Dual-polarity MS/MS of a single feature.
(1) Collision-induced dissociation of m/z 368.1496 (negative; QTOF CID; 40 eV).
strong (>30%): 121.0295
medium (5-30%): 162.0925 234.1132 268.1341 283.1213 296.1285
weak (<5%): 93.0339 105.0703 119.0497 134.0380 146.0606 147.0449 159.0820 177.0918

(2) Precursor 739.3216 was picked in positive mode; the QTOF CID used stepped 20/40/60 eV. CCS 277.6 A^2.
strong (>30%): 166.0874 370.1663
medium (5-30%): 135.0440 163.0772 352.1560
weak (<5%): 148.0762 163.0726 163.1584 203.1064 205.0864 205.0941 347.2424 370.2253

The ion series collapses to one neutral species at 369.1569 from 368.1496 as [M-H]-; 369.1572 from 739.3216 as [2M+H]+.
What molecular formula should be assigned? C21H23NO5
Which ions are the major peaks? from the [2M+H]+ precursor, 370.1663 C21H24NO5+, 352.1560 C21H22NO4+, 166.0874 C9H12NO2+, 163.0772 C10H11O2+, 135.0440 C8H7O2+
Output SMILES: CN(Cc1ccc(C(=O)O)cc1)C(=O)CCc1ccc2c(c1)OCCCO2
